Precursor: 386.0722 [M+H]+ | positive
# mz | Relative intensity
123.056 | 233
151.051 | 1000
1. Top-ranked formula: C19H16ClN3O2S
2. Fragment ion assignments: 151.051 C7H7N2O2+; 123.056 C6H7N2O+
3. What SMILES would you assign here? Cc1ccc(=O)n(CC(=O)Nc2ccc(Sc3ccccc3Cl)cc2)n1
4. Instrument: Bruker timsTOF Pro 2
5. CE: 20 eV
6. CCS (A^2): 277.7
